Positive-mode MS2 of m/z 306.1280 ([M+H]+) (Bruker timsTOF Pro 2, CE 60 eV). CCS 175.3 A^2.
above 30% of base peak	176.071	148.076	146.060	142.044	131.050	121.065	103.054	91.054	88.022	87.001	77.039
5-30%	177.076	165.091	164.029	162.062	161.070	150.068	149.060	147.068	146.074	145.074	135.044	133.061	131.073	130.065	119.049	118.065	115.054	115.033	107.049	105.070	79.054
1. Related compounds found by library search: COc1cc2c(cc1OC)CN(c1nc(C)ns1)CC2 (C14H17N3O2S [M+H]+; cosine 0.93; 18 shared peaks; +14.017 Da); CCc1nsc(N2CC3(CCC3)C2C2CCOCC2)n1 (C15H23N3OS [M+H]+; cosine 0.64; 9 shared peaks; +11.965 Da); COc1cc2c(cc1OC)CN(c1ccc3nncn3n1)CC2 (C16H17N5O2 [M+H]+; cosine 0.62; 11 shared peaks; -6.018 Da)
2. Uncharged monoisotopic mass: 305.1198
3. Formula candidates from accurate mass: C20H16FNO (-2.8 ppm), C15H19N3O2S (+3.0 ppm), C12H23ClF3NS (+5.0 ppm), C8H16FN9OS (+8.1 ppm); 41 CHNOPSFCl formulas within 10 ppm
4. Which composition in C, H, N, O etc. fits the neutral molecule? C15H19N3O2S
5. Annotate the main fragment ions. 176.071 C10H10NO2+; 146.060 C9H8NO+; 142.044 C5H8N3S+; 91.054 C7H7+; 87.001 C2H3N2S+
6. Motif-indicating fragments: 121.065 = methoxybenzyl, 107.049 = hydroxybenzyl, 91.054 = benzyl/tropylium, 77.039 = phenyl
7. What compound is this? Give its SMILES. CCc1nsc(N2CCc3cc(OC)c(OC)cc3C2)n1
